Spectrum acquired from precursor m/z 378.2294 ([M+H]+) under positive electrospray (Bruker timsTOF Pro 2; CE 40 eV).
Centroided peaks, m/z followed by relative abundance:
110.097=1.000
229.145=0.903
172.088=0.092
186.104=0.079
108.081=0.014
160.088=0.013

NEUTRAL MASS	377.2216
PRECURSOR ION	C22H28N5O+
FRAGMENTS	229.145 C13H17N4+, 172.088 C10H10N3+, 110.097 C7H12N+
FORMULA	C22H27N5O
RDBE	12
GROUPS	amide; tertiary amine; benzene ring; pyridine; piperidine
SMILES	Cc1cc(C)cc(NC(=O)C(C)N2CCC(c3nnc4ccccn34)CC2)c1
NAME	N-(3,5-dimethylphenyl)-2-(4-{[1,2,4]triazolo[4,3-a]pyridin-3-yl}piperidin-1-yl)propanamide
